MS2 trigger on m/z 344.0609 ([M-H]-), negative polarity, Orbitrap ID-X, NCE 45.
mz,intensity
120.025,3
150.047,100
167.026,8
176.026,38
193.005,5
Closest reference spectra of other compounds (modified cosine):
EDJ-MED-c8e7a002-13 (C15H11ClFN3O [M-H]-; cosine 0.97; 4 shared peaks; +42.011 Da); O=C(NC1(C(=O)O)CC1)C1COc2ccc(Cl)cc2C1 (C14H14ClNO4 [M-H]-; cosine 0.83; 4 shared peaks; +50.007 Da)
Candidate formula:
C17H13ClFN3O2
Number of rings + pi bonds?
12
SMILES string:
O=C(Nc1n[nH]c2ccc(F)cc12)C1CCOc2ccc(Cl)cc21
